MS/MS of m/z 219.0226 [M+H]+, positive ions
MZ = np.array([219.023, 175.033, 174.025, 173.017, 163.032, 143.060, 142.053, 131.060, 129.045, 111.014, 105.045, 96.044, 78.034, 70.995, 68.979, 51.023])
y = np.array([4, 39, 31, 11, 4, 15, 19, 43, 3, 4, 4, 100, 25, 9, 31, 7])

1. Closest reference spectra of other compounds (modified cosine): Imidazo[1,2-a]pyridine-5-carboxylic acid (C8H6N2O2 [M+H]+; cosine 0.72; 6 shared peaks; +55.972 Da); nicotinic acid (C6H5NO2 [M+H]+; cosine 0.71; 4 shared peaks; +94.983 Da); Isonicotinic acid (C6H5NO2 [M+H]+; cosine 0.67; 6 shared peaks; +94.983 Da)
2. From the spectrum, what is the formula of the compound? C10H6N2O2S
3. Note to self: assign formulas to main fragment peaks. 175.033 C9H7N2S+, 174.025 C9H6N2S+, 173.017 C9H5N2S+
4. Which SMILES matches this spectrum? O=C(O)c1cc2c(nc3ccccn32)s1
5. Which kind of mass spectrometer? Orbitrap ID-X
6. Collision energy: NCE 60%
